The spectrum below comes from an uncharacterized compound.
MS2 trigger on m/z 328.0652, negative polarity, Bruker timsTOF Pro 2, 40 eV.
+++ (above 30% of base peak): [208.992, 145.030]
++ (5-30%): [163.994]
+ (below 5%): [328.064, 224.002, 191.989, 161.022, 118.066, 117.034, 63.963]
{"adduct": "[M-H]-", "neutral_mass": "329.0722", "precursor_ion": "C17H14NO4S-", "fragments": "208.992 C9H5O4S-, 163.994 C8H4O2S-, 145.030 C9H5O2-", "formula": "C17H15NO4S", "rdbe": "11", "groups": "sulfonamide, benzene ring", "smiles": "c1cc(S(=O)(=O)NC(C)c2ccccc2)cc2ccc(=O)oc12"}
